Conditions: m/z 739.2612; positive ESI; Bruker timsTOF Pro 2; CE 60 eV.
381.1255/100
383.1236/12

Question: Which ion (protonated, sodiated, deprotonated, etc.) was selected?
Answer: [2M+Na]+
Question: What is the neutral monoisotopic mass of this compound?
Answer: 358.1351
Question: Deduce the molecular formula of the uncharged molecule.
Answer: C19H22N2O3S
